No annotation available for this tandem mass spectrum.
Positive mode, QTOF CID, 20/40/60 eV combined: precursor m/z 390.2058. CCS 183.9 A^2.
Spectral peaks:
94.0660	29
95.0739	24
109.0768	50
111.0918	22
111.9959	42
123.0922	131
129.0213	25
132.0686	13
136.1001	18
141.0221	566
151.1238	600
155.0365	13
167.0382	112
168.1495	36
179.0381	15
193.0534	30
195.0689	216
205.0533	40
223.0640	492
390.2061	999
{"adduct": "[M+H]+", "precursor_ion": "C20H29ClN5O+", "formula": "C20H28ClN5O", "rdbe": "9", "smiles": "Cc1nn(C)c(C)c1CC(C)NC(=O)C1CCN(c2ccc(Cl)cn2)CC1"}
